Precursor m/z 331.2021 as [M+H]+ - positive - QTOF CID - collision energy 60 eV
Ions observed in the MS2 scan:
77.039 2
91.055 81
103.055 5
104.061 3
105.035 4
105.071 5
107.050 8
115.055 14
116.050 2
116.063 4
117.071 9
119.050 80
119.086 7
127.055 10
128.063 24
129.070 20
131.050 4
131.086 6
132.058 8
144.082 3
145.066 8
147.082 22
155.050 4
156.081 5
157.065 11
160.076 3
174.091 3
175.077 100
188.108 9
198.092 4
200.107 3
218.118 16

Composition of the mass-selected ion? C19H27N2O3+. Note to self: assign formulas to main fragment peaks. 175.077 C11H11O2+, 147.082 C10H11O+, 128.063 C10H8+, 119.050 C8H7O+, 91.055 C7H7+. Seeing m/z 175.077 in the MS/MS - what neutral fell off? C8H16N2O. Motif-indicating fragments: 91.055 = benzyl/tropylium. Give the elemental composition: C19H26N2O3. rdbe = 8. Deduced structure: CC(C)CC1C(=O)NCCN1C(=O)c1cccc(C2CCOC2)c1.
